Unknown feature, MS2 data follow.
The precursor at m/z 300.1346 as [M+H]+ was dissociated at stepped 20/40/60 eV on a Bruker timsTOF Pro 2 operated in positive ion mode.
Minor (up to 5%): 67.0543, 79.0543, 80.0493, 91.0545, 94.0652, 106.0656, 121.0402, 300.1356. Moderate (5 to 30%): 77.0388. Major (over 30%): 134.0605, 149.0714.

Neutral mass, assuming [M+H]+: 300.1346 - 1.0073 = 299.1273 Da.
There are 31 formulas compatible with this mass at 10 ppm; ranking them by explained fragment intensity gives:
C16H17N3O3 +1.1 ppm, 100%
C9H17N9OS -1.2 ppm, 100%
C13H18FN3O4 -2.7 ppm, 100%
C11H18ClN7O +4.0 ppm, 100%
Coverage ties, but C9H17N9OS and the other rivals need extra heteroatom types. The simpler C16H17N3O3 is right (+1.1 ppm; RDBE 10).
My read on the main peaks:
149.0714 C8H9N2O+, loss of C8H9NO2
134.0605 C8H8NO+, loss of C8H10N2O2
121.0402 C6H5N2O+, loss of C10H13NO2
106.0656 C7H8N+, loss of C9H10N2O3
77.0388 C6H5+, loss of C10H13N3O3; phenyl
Confirmed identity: 3-methyl-4-(4,5,6,7-tetrahydro-1H-indazole-3-amido)benzoic acid, C16H17N3O3, Cc1cc(C(=O)O)ccc1NC(=O)c1n[nH]c2c1CCCC2
